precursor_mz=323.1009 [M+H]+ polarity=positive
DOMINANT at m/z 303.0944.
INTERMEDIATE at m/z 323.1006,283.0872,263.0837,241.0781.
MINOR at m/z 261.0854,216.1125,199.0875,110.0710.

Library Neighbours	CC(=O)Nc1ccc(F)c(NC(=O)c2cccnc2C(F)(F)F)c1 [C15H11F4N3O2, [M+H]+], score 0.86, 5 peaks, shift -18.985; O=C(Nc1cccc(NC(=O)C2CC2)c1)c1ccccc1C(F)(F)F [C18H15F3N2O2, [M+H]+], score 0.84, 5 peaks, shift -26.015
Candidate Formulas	C10H19Cl2F3N4 (-0.8 ppm), C8H15ClF4N6O (+1.3 ppm), C16H13F3N2O2 (+2.2 ppm); 73 CHNOPSFCl formulas within 10 ppm
Formula	C16H13F3N2O2
Fragments	303.0944 C16H13F2N2O2+; 283.0872 C16H12FN2O2+; 263.0837 C16H11N2O2+
Smiles	CC(=O)Nc1cccc(NC(=O)c2ccccc2C(F)(F)F)c1
Instrument	Bruker timsTOF Pro 2
Collision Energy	20 eV
Ccs	185.2
